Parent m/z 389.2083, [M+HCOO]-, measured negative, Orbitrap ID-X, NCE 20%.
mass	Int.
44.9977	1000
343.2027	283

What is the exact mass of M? 344.2100. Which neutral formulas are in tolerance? C11H30FN6O3P (0.0 ppm), C20H28N2O3 (+0.3 ppm), C18H30F2N2S (+0.9 ppm), C15H29ClN6O (+2.8 ppm); 15 CHNOPSFCl formulas within 5 ppm. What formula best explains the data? C20H28N2O3. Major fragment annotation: 343.2027 C20H27N2O3-. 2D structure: OC(COc1ccc2cc[nH]c2c1)CN1CCC2(CCOCC2)CC1.
